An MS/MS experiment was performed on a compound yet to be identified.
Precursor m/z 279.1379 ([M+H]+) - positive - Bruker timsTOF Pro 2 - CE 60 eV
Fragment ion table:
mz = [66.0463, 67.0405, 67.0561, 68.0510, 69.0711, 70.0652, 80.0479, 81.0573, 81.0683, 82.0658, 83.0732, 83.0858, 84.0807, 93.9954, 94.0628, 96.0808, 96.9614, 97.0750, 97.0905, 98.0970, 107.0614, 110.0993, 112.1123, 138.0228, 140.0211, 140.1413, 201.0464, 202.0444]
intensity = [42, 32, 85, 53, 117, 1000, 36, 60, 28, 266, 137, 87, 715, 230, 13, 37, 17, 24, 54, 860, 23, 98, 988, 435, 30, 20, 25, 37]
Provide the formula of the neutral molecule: C11H22N2O4S. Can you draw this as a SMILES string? CCC1CCN(S(=O)(=O)N(C)C(C)C(=O)O)CC1.
